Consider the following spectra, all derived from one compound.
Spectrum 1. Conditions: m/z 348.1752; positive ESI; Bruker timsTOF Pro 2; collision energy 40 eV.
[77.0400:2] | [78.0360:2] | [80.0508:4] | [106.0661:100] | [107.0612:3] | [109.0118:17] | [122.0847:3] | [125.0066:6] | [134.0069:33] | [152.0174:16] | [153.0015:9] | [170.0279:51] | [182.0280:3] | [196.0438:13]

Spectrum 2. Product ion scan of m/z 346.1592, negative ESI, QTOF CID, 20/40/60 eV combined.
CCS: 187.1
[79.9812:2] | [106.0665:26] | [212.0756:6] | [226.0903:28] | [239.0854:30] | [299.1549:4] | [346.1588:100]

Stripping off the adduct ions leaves 347.1679 from 348.1752 as [M+H]+; 347.1665 from 346.1592 as [M-H]-.
FORMULA	C18H25N3O2S
FRAGMENTS	from the [M+H]+ precursor, 196.0438 C9H10NO2S+; 170.0279 C7H8NO2S+; 152.0174 C7H6NOS+; 109.0118 C6H5S+; 106.0661 C7H8N+
SMILES	CC(NCc1ccccc1S(=O)(=O)NC(C)(C)C)c1ccncc1
